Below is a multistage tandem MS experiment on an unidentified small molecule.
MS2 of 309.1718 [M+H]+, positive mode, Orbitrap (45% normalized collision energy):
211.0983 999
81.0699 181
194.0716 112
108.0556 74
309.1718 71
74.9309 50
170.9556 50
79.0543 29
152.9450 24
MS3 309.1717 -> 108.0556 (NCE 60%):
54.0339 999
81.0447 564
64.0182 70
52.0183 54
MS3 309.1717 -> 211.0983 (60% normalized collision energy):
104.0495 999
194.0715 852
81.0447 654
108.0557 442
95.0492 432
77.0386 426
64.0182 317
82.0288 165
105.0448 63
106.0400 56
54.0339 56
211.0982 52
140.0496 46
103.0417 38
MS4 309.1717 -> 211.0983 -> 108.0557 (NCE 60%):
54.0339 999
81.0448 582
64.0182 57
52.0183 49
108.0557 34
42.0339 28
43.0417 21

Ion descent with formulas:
C18H21N4O+ -(C6H10O)-> C12H11N4+
What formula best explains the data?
C18H20N4O
Compound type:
Pyrrolopyrimidines / Pyrrolo2,3-dpyrimidines
Please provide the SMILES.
OC1CCC(Nc2nc(-c3ccccc3)nc3[nH]ccc23)CC1
Record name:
Derenofylline
